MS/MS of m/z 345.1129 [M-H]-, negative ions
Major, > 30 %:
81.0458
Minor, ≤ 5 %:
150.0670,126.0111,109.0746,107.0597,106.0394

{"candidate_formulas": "C17H19ClN4O2 (+1.5 ppm), C11H19F4N4O2P (+5.8 ppm), C10H24ClN4O5P (+8.4 ppm); 88 CHNOPSFCl formulas within 10 ppm", "formula": "C17H19ClN4O2", "smiles": "CCn1nc(C)cc1C(=O)NC1CCN(c2cccc(Cl)c2)C1=O", "instrument": "Bruker timsTOF Pro 2", "collision_energy": "60 eV", "ccs": "188.3"}
